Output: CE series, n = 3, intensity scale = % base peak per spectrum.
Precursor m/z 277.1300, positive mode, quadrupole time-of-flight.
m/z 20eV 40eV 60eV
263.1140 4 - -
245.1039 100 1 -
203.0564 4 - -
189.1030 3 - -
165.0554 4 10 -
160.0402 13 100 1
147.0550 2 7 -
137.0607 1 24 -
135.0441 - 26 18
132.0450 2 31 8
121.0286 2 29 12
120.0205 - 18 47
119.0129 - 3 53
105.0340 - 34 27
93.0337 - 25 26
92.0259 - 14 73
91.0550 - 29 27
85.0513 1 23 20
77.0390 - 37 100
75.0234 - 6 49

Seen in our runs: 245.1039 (C12H13N4O2+) tops the low-energy scan, 77.0390 (C6H5+) tops the high-energy scan.
adduct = [M+H]+
fragments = 245.1039 C12H13N4O2+; 137.0607 C8H9O2+; 135.0441 C8H7O2+; 121.0286 C7H5O2+; 119.0129 C7H3O2+; 105.0340 C7H5O+; 93.0337 C6H5O+; 92.0259 C4H2N3+
formula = C13H16N4O3
smiles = CCCn1nnnc1COc1cccc(C(=O)OC)c1
